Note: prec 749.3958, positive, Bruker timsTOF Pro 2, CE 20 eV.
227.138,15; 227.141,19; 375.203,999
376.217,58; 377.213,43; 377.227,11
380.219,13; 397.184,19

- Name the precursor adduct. [2M+H]+
- Elemental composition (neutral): C19H26N4O4
- Any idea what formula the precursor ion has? C38H53N8O8+
- Identify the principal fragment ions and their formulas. 375.203 C19H27N4O4+
- Detected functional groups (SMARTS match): alcohol, methoxy, urea, benzene ring, piperidine
- Compound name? 4-(1-hydroxyethyl)-N-{1-[3-(2-methoxyphenyl)-1,2,4-oxadiazol-5-yl]ethyl}piperidine-1-carboxamide
- Molecular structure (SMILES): c1ccc(OC)c(-c2noc(C(C)NC(=O)N3CCC(C(C)O)CC3)n2)c1
